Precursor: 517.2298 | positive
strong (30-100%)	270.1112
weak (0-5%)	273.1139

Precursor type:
[2M+Na]+
What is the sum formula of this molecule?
C14H17NO3
Double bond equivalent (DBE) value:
7
MS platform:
Bruker timsTOF Pro 2
Energy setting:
20 eV
CCS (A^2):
223.4
